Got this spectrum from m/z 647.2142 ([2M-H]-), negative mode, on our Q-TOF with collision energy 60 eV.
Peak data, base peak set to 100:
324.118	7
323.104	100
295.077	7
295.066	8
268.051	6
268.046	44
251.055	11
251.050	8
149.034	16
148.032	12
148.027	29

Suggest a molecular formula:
C18H16N2O4
Which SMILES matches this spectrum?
O=C(Nc1ccc2oc(=O)[nH]c2c1)c1ccccc1OC1CCC1
